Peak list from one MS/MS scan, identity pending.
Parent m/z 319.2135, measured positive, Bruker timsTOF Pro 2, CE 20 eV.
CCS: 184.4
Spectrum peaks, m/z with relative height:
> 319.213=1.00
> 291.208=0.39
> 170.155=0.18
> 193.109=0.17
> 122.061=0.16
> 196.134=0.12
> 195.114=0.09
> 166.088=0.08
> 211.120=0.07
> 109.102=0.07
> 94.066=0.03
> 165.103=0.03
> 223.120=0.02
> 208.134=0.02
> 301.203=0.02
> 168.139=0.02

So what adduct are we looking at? [M+H]+. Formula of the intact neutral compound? C17H26N4O2. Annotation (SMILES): O=C(C1CCCc2[nH]nnc21)N1CCOC(C2CCCCC2)C1.
